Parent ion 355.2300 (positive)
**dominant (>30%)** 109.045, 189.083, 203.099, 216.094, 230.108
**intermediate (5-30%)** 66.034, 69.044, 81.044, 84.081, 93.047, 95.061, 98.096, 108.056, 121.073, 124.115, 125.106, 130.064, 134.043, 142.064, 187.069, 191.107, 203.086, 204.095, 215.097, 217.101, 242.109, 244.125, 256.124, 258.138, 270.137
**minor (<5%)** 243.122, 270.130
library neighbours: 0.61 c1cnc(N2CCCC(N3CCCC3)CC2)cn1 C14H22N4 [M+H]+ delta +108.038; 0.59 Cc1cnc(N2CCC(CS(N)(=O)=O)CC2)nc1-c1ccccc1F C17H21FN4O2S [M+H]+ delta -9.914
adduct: [M+H]+
formula: C21H27FN4
fragments: 216.094 C12H11FN3+, 189.083 C11H10FN2+, 109.045 C7H6F+
diagnostic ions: 109.045 = fluorobenzyl
rdbe: 10
smiles: CC1CN(c2ccnc(Cc3ccc(F)cc3)n2)CCN(C2CCC2)C1
instrument: Bruker timsTOF Pro 2
collision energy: 60 eV
ccs: 190.6
